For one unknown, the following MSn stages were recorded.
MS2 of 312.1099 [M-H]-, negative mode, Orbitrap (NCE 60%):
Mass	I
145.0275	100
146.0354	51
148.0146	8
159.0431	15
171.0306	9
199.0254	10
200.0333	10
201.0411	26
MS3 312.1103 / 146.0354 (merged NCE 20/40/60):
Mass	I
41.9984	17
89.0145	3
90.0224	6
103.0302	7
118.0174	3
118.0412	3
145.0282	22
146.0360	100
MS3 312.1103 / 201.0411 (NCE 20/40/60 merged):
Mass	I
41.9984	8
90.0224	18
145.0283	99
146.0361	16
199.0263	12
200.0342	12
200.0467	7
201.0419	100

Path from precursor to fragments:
C15H14N5O3-, minus C8H10N2O2 gives C7H4N3O-
C15H14N5O3-, minus C6H9NO gives C9H5N4O2-
Which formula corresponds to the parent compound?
C15H15N5O3
SMILES:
c12cc(C(=O)N3CCN(C4CC4)C(=O)C3)ncc1[nH]cnc2=O
